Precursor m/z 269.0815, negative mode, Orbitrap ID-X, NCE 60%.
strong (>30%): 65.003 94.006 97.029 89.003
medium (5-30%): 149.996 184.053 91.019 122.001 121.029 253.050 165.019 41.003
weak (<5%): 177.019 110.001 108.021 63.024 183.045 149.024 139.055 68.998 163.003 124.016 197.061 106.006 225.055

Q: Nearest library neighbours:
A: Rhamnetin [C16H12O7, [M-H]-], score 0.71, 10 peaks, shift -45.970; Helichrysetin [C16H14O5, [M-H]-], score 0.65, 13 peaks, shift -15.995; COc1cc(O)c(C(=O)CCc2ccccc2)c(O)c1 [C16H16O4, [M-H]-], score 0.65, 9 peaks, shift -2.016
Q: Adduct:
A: [M-H]-
Q: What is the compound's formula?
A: C16H14O4
Q: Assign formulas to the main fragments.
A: 184.053 C12H8O2-; 149.996 C7H2O4-; 122.001 C6H2O3-; 121.029 C7H5O2-; 97.029 C5H5O2-; 94.006 C5H2O2-; 91.019 C6H3O-; 89.003 C6HO-
Q: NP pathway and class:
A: Shikimates and Phenylpropanoids > Flavonoids
Q: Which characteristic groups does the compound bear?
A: ketone, phenol, methoxy, benzene ring
Q: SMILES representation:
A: COc1cc(O)cc2c1C(=O)CC(c1ccccc1)O2
Q: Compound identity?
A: Alpinetin
